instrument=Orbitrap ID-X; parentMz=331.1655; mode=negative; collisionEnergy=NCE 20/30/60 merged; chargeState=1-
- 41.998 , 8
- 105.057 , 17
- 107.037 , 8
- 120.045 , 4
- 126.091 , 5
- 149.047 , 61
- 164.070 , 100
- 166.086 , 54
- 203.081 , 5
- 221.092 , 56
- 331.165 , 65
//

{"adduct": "[M-H]-", "formula": "C18H24N2O4", "smiles": "c1cc(NC(=O)CNC(=O)C2CCCCC2)c(C)cc1C(=O)OC"}
